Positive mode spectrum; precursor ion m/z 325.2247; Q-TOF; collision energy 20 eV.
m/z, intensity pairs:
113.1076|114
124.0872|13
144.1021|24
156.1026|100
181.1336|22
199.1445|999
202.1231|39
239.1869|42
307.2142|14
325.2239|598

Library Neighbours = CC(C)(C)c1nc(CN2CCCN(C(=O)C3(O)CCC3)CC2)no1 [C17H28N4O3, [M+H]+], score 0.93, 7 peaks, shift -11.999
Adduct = [M+H]+
Neutral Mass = 324.2161
Candidate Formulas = C15H33ClN2O3 (-1.7 ppm), C16H28N4O3 (+4.0 ppm), C9H25FN10O2 (+8.7 ppm); 17 CHNOPSFCl formulas within 10 ppm
Formula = C16H28N4O3
Precursor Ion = C16H29N4O3+
Fragments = 239.1869 C12H23N4O+, 199.1445 C10H19N2O2+, 156.1026 C8H14NO2+, 113.1076 C6H13N2+
Rdbe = 5
Groups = amide, alcohol, tertiary amine
Smiles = CC(C)(O)C(=O)N1CCCN(Cc2noc(C(C)(C)C)n2)CC1
